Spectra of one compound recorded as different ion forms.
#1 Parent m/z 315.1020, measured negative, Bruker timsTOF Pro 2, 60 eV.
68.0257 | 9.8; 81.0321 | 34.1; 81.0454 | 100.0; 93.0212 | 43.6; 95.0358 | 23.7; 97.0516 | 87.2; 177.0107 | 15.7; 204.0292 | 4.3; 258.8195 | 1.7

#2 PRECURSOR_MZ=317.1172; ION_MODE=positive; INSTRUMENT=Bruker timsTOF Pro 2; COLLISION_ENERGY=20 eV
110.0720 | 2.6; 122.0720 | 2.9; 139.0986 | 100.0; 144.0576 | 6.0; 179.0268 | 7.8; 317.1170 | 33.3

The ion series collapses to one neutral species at 316.1093 from 315.1020 as [M-H]-; 316.1099 from 317.1172 as [M+H]+.
FORMULA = C16H17ClN4O
FRAGMENTS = from the [M-H]- precursor, 177.0107 C10H6ClO-, 97.0516 C3H5N4-, 95.0358 C3H3N4-, 93.0212 C3HN4-, 68.0257 C2H2N3-
SMILES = O=C(NCc1nncn1C1CC1)C1CC1c1cccc(Cl)c1
NAME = rac-(1R,2R)-2-(3-chlorophenyl)-N-[(4-cyclopropyl-4H-1,2,4-triazol-3-yl)methyl]cyclopropane-1-carboxamide
